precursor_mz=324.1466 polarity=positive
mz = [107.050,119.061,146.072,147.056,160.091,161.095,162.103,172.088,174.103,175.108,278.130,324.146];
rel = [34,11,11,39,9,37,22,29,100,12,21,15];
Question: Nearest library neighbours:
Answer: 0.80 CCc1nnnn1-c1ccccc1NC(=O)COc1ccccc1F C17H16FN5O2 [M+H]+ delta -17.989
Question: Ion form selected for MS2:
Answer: [M+H]+
Question: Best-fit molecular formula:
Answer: C17H17N5O2
Question: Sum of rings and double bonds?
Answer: 12
Question: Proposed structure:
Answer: CCc1nnnn1-c1ccccc1NC(=O)COc1ccccc1
Question: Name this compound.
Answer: N-[2-(5-ethyl-1H-1,2,3,4-tetrazol-1-yl)phenyl]-2-phenoxyacetamide
Question: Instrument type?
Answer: Bruker timsTOF Pro 2
Question: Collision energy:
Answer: 20 eV
